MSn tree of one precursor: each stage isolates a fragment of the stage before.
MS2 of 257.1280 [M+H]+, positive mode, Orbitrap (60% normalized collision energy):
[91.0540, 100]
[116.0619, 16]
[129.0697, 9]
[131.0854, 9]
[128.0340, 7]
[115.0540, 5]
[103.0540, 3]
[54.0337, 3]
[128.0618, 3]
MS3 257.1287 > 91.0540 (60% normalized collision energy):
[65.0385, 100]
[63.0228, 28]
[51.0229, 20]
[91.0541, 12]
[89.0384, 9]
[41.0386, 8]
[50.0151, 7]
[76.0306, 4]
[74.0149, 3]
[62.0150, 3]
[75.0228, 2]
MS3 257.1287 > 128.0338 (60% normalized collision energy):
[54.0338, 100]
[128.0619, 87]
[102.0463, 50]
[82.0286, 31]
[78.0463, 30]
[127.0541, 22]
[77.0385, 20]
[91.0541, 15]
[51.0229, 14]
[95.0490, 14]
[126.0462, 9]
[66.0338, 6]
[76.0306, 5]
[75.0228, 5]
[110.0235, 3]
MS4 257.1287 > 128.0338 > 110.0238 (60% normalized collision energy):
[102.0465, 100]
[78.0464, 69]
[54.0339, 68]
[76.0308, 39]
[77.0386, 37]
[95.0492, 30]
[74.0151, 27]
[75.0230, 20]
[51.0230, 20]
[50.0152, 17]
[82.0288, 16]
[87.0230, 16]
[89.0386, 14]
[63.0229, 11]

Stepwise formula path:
C15H17N2O2+ -(C8H10N2O2)-> C7H7+
Neutral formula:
C15H16N2O2
In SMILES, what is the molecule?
Cc1nc(C(=O)NC2CC(c3ccccc3)C2)co1
